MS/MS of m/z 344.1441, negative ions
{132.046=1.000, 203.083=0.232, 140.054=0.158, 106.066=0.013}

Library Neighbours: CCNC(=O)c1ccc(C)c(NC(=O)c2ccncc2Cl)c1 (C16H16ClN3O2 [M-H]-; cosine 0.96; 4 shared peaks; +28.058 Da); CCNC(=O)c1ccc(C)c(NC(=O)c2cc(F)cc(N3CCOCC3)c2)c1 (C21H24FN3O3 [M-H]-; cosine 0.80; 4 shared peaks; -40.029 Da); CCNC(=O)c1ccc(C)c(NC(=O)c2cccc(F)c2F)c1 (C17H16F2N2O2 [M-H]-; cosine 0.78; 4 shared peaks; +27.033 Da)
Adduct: [M-H]-
Neutral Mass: 345.1511
Formula: C18H23N3O2S
Precursor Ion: C18H22N3O2S-
Fragments: 203.083 C11H11N2O2-; 140.054 C7H10NS-; 132.046 C8H6NO-
Groups: amide, benzene ring, thiazole
Smiles: CCNC(=O)c1ccc(NC(=O)c2cnc(C(C)(C)C)s2)c(C)c1
Instrument: Bruker timsTOF Pro 2
Collision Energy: 40 eV
Ccs: 197.2
